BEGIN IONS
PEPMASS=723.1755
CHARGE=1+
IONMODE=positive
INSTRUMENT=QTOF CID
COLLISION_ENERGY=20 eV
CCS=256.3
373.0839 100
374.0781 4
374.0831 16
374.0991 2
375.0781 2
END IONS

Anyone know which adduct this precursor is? [2M+Na]+
Molecular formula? C16H18N2O5S
How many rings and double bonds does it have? 9
